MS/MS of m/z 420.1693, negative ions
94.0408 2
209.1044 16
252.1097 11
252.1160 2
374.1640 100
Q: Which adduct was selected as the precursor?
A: [M+HCOO]-
Q: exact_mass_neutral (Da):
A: 375.1707
Q: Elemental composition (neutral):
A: C18H22FN5O3
Q: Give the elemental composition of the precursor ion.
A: C19H23FN5O5-
Q: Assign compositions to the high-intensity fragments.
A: 374.1640 C18H21FN5O3-, 252.1097 C10H14N5O3-, 209.1044 C9H13N4O2-
Q: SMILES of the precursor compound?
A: O=C(NCCc1cccc(F)c1)Nc1ccn(CC(=O)N2CCOCC2)n1
Q: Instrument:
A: Bruker timsTOF Pro 2
Q: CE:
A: 20 eV
Q: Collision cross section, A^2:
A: 202.3
